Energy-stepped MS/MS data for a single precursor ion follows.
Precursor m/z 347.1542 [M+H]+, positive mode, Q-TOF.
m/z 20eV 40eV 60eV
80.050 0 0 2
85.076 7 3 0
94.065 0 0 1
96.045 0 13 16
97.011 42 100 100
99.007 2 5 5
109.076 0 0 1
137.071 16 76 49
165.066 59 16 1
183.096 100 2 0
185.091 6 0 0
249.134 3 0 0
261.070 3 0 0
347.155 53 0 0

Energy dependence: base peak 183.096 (C9H15N2S+) at low CE -> 97.011 (C5H5S+) at high CE.
Which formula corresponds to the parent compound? C17H22N4O2S. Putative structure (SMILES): N1(C(=O)Cc2c(C)nc(C)[nH]c2=O)CCN(Cc2cccs2)CC1.
